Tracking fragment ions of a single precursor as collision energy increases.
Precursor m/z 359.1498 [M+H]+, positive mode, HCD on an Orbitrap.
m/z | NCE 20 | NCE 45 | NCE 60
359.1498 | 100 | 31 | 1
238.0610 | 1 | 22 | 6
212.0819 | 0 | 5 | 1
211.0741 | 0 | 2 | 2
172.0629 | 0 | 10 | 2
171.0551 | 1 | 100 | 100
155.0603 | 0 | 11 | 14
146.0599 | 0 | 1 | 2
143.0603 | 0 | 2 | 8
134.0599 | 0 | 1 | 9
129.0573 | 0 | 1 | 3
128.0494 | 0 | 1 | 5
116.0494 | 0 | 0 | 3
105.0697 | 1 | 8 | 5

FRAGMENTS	238.0610 C13H8N3O2+
FORMULA	C21H18N4O2
SMILES	O=C(Cc1nnc(-c2ccc3ncccc3c2)o1)NCCc1ccccc1
